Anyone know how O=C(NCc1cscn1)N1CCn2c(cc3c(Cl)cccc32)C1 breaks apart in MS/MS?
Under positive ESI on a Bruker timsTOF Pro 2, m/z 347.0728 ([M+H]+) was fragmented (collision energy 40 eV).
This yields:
S (over 30%): 198.080 190.043 98.006
M (5 to 30%): 233.048 207.069 205.054 178.043 164.027 155.074 141.013
W (up to 5%): 197.072 143.074
